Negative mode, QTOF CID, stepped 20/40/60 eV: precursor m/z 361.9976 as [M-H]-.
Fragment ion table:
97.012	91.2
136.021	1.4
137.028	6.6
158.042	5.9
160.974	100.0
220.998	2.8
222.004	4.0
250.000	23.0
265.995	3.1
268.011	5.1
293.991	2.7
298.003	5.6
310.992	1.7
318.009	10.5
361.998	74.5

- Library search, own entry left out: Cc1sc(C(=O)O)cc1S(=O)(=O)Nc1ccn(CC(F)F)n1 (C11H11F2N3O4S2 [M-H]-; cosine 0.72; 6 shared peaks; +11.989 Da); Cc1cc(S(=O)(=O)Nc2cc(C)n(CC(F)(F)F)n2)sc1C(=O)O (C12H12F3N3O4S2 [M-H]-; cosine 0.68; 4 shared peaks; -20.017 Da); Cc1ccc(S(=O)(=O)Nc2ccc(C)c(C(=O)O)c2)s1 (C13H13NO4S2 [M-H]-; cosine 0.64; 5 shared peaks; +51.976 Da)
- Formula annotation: C13H11F2NO5S2
- Give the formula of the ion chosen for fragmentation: C13H10F2NO5S2-
- Fragmentation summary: 318.009 C12H10F2NO3S2-, 250.000 C11H8NO2S2-, 160.974 C5H5O2S2-
- Compound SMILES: Cc1ccc(S(=O)(=O)Nc2ccc(OC(F)F)c(C(=O)O)c2)s1
